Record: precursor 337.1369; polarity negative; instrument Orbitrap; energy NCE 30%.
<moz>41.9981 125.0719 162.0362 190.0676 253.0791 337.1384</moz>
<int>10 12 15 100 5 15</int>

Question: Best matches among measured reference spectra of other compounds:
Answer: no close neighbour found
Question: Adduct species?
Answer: [M-H]-
Question: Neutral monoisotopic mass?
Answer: 338.1442
Question: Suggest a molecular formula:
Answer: C17H20F2N2O3
Question: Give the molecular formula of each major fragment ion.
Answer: 253.0791 C12H11F2N2O2-, 190.0676 C11H9FNO-, 162.0362 C9H5FNO-, 125.0719 C6H9N2O-, 41.9981 CNO-
Question: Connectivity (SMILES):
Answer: NC(=O)C1(O)CCN(C(=O)C2(c3ccc(F)cc3F)CCC2)CC1
